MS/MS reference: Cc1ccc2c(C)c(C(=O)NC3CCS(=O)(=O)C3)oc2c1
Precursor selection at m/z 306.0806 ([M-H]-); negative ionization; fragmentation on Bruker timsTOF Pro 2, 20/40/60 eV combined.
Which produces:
63.9625	16	O2S-
78.9857	28	CH3O2S-
96.0453	17	C5H6NO-
117.0718	3	C9H9-
145.0658	26	C10H9O-
188.0714	14	C11H10NO2-
214.0878	5	C13H12NO2-
230.0813	6
242.1182	6	C15H16NO2-
306.0813	100	C15H16NO4S-
Collision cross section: 176.8
